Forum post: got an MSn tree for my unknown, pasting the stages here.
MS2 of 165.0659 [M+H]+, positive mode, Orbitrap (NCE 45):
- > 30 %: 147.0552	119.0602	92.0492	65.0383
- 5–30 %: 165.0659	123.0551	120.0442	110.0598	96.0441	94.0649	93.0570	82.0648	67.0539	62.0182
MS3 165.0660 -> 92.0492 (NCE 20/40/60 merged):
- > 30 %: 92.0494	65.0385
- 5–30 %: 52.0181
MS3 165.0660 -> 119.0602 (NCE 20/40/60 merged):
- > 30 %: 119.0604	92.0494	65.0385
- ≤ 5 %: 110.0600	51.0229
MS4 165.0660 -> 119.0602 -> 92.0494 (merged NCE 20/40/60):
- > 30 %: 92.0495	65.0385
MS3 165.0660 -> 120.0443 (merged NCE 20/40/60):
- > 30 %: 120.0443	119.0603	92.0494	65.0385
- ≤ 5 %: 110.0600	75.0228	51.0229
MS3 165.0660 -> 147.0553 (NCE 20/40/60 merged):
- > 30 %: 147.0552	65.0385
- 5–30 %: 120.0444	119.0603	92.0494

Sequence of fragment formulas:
C8H9N2O2+ -(CH2O2)-> C7H7N2+ -(CHN)-> C6H6N+
C8H9N2O2+ -(CH3NO)-> C7H6NO+
C8H9N2O2+ -(H2O)-> C8H7N2O+
FORMULA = C8H8N2O2
NAME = 4-cyclopropylpyrimidine-5-carboxylic acid
SMILES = O=C(O)c1cncnc1C1CC1
